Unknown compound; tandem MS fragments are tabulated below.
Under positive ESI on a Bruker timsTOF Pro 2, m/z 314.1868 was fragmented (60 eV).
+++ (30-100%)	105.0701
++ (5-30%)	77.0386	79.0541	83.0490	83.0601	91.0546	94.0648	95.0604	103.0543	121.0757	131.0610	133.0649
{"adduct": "[M+H]+", "formula": "C18H23N3O2", "smiles": "Cc1cccc(C)c1C(=O)NC1CCOC(c2ccnn2C)C1"}
